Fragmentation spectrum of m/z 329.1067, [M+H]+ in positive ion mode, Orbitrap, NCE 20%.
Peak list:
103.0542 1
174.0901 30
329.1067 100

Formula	C16H16N4O2S
Precursor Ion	C16H17N4O2S+
Groups	sulfonamide, benzene ring
Smiles	Cc1ccc(S(=O)(=O)Nn2nnc(-c3ccccc3)c2C)cc1
Name	4-methyl-N-(5-methyl-4-phenyl-1H-1,2,3-triazol-1-yl)benzenesulfonamide
